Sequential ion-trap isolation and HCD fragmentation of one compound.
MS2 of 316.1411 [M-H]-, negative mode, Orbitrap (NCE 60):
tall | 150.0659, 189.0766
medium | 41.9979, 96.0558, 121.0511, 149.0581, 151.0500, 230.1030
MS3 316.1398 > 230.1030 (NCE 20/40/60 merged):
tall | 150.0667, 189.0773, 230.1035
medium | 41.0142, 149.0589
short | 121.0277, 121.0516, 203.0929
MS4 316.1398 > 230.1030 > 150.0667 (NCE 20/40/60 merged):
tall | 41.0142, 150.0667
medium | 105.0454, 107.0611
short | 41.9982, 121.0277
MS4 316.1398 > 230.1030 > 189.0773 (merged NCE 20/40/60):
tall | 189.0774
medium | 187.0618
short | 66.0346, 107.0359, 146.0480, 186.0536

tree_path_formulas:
C15H18N5O3- -(C4H6O2)-> C11H12N5O- -(C4H4N2)-> C7H8N3O-
C15H18N5O3- -(C4H6O2)-> C11H12N5O- -(C2H3N)-> C9H9N4O-
1. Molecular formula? C15H19N5O3
2. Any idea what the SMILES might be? CCOCC(=O)Nc1cc(C)nn1-c1nc(=O)c2c([nH]1)CCC2
